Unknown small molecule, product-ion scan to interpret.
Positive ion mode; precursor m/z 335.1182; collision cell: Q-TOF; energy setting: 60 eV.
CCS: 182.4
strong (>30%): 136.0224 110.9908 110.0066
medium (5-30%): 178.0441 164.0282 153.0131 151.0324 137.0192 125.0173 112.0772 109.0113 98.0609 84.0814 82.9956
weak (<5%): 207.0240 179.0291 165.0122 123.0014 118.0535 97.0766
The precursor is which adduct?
[M+H]+
Candidate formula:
C15H18N4O3S
Structure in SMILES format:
C1(C)(C)C(=O)NCCN1C(=O)CCc1nnc(-c2ccsc2)o1
